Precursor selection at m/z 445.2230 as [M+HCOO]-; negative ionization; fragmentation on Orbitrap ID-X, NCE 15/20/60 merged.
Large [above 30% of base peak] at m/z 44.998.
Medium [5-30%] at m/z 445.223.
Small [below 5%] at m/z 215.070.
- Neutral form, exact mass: 400.2250
- Candidate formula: C24H32O5
- Write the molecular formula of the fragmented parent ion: C25H33O7-
- RDBE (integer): 9
- NP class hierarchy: Terpenoids; Steroids; Bufadienolides
- Identify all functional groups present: alcohol, epoxide, steroid-type tetracycle
- Identify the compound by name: Desacetylcinobufagin
- Identify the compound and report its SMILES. c1cc(C2C(O)C3OC34C3CCC5CC(O)CCC5(C)C3CCC24C)coc1=O
- Organism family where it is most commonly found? Bufonidae
